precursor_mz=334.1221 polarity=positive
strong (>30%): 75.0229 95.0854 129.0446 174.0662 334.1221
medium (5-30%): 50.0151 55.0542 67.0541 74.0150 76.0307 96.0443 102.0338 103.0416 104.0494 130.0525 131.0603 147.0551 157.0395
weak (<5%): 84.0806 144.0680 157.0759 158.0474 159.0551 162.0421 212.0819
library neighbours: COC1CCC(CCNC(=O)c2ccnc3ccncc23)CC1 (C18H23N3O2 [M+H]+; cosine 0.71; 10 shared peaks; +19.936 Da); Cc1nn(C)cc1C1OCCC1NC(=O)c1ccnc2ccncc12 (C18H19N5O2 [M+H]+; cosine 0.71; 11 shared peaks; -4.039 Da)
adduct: [M+H]+
candidate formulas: C16H19N3O3S (+0.3 ppm), C15H21ClFNO4 (+1.5 ppm), C19H15F4N (+2.3 ppm), C9H13F6N7 (+3.5 ppm), C10H22Cl2FN5O2 (+4.1 ppm); 35 CHNOPSFCl formulas within 5 ppm
formula: C16H19N3O3S
fragments: 174.0662 C9H8N3O+, 129.0446 C8H5N2+, 95.0854 C7H11+
smiles: CC1(C)CC(NC(=O)c2ccnc3ccncc23)CCS1(=O)=O
instrument: Orbitrap ID-X, MSn scans merged into one pseudo-MS2
collision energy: stepped or merged NCE 20/40/45/60
